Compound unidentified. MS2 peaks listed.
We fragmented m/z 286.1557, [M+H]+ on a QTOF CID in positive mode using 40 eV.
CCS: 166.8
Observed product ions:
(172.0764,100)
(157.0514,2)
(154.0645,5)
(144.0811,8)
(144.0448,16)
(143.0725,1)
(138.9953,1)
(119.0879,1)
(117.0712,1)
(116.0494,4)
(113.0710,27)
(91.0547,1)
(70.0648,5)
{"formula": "C16H19N3O2", "smiles": "CCn1c(C(=O)N2CC(=O)NC(C)C2)cc2ccccc21", "name": "4-(1-ethyl-1H-indole-2-carbonyl)-6-methylpiperazin-2-one"}
